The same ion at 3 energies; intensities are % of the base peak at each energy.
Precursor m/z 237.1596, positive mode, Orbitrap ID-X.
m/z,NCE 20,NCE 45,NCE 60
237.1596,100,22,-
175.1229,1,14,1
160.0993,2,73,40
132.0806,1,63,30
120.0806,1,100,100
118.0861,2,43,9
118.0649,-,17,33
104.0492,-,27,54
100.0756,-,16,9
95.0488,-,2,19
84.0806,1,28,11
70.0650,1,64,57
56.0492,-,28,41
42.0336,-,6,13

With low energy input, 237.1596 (C13H21N2O2+) is the prominent product ion; with high energy input, 120.0806 (C8H10N+) is.
1. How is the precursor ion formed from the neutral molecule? [M+H]+
2. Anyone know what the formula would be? C13H20N2O2
3. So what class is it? Diazinanes / Piperazines
4. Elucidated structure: OCC(O)CN1CCN(c2ccccc2)CC1
